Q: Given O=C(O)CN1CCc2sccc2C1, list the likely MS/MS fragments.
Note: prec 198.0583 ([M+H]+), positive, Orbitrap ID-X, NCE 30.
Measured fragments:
42.0336 11 C2H4N+
60.0441 37 C2H6NO+
88.0389 100 C3H6NO2+
111.0260 8 C6H7S+
198.0584 5 C9H12NO2S+
